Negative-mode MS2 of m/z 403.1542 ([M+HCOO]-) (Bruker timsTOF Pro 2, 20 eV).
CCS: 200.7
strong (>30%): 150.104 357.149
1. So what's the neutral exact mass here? 358.1560
2. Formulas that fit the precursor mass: C19H23ClN4O (-0.1 ppm), C14H23ClF4N4 (+3.5 ppm), C13H28Cl2N4O3 (+6.0 ppm); 73 CHNOPSFCl formulas within 10 ppm
3. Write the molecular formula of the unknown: C19H23ClN4O
4. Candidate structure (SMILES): O=C(NC1CC(c2ccc(Cl)cc2)C1)N1CCC(c2ccn[nH]2)CC1
